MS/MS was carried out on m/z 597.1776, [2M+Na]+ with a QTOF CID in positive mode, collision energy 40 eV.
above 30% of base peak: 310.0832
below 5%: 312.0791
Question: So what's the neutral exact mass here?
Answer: 287.0940
Question: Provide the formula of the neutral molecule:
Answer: C11H17N3O4S
